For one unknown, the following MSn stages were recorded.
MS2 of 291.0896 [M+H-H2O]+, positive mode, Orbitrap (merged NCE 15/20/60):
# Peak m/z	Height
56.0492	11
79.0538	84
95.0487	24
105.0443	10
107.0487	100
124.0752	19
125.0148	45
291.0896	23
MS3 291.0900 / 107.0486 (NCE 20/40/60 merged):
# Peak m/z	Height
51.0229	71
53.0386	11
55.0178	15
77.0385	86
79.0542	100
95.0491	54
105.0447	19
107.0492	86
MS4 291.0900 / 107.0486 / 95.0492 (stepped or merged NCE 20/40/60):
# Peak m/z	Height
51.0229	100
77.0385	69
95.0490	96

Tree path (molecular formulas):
C15H16ClN2O2+, minus C8H9ClN2O gives C7H7O+, minus C gives C6H7O+
Formula	C15H17ClN2O3
Smiles	Clc1ccc(CNC(=O)NCCC(O)c2ccco2)cc1
